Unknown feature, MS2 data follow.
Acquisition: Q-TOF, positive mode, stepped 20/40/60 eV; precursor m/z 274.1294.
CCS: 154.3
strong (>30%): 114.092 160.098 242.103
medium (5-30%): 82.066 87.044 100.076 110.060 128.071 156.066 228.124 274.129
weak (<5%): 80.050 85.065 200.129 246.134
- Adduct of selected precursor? [M+H]+
- Calc. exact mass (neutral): 273.1212
- Which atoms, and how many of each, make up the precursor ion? C12H20NO6+
- Major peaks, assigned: 242.103 C11H16NO5+, 228.124 C11H18NO4+, 160.098 C7H14NO3+, 156.066 C7H10NO3+, 128.071 C6H10NO2+, 114.092 C6H12NO+, 87.044 C4H7O2+, 82.066 C5H8N+
- The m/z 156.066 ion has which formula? C7H10NO3+
- Which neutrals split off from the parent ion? CH4O (methanol) to 242.103, CH2O2 (formic acid (or H2O + CO)) to 228.124
- Best-fit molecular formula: C12H19NO6
- What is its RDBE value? 4
- Substructure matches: carboxylic acid; amide; methoxy; pyrrolidine
- Identified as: 1-(1,4-dioxane-2-carbonyl)-2-(methoxymethyl)pyrrolidine-2-carboxylic acid
- Inferred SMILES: O=C(O)C1(COC)CCCN1C(=O)C1COCCO1
